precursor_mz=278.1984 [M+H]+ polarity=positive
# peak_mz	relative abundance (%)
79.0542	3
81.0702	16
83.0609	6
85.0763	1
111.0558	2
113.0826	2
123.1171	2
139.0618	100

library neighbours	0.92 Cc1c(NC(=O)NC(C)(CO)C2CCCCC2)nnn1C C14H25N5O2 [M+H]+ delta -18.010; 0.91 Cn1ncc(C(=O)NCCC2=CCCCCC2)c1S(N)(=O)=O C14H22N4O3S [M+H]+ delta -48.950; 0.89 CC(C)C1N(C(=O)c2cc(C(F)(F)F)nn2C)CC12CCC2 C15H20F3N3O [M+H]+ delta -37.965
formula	C14H23N5O
fragments	139.0618 C5H7N4O+; 83.0609 C4H7N2+; 81.0702 C6H9+
smiles	Cc1c(NC(=O)NC2CC2C2CCCCC2)nnn1C
instrument	Bruker timsTOF Pro 2
collision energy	40 eV
